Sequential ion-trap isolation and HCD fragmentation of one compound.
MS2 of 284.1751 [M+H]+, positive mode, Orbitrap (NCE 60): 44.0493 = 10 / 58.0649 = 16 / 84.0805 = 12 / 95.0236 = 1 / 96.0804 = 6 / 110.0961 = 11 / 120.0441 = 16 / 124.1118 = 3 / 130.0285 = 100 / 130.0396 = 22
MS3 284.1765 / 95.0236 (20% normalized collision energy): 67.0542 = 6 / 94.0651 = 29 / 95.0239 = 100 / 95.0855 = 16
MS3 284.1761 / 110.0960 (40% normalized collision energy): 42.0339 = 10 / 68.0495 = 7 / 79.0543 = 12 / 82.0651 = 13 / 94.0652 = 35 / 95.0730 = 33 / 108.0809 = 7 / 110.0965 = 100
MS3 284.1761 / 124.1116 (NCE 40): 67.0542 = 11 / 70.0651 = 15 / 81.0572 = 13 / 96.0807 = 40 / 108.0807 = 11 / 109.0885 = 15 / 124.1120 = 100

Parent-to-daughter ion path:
C17H22N3O+, minus C10H10N2O gives C7H12N+
C17H22N3O+, minus C9H8N2O gives C8H14N+
FORMULA: C17H21N3O
SMILES: CN1CCCC2CN(C(=O)c3cccc(C#N)c3)CCC21
